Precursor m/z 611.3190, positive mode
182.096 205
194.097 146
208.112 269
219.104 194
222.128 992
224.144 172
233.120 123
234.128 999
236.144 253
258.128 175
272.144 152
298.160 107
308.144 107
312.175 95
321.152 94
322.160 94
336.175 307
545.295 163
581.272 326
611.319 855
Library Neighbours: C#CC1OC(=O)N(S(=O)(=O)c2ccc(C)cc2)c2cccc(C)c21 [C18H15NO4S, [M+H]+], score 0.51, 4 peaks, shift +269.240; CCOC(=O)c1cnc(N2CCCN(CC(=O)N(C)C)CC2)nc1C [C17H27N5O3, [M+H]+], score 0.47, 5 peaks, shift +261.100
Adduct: [M]+
Formula: C42H44ClN2+
Precursor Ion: C42H44ClN2+
Fragments: 581.272 C40H38ClN2+, 234.128 C17H16N+, 222.128 C16H16N+
Groups: aniline nitrogen; benzene ring
Smiles: CCN1C(=CC=C2CCCC(C=CC3=[N+](CC)c4ccc5ccccc5c4C3(C)C)=C2Cl)C(C)(C)c2c1ccc1ccccc21
Instrument: Orbitrap ID-X, MSn scans merged into one pseudo-MS2
Collision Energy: merged NCE 20/40/45/60
